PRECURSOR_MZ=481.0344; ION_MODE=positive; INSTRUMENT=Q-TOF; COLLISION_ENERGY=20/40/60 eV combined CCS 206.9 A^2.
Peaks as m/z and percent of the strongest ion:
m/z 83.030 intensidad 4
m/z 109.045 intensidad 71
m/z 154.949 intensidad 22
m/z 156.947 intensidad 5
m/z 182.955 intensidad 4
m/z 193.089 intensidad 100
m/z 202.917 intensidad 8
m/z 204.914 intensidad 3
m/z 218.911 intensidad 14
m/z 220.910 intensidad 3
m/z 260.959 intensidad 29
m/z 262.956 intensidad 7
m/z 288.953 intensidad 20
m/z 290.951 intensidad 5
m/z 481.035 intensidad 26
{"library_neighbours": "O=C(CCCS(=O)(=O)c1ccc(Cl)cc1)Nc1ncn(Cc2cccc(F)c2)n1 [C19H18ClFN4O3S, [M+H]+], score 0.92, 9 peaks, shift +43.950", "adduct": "[M+H]+", "formula": "C19H18BrFN4O3S", "fragments": "288.953 C10H10BrO3S+, 218.911 C6H4BrO2S+, 202.917 C6H4BrOS+, 154.949 C6H4Br+, 109.045 C7H6F+", "diagnostic_ions": "109.045 = fluorobenzyl", "smiles": "O=C(CCCS(=O)(=O)c1cccc(Br)c1)Nc1ncn(Cc2cccc(F)c2)n1"}
